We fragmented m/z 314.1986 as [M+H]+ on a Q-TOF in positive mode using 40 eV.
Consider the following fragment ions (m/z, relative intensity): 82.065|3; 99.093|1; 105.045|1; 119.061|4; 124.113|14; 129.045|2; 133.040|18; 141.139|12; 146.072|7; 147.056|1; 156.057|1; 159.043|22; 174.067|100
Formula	C17H23N5O
Groups	amide; tertiary amine; pyrrolidine; pyrazole
Smiles	CC1CN(C2CC2)CC1NC(=O)c1c[nH]cc1-c1cnn(C)c1
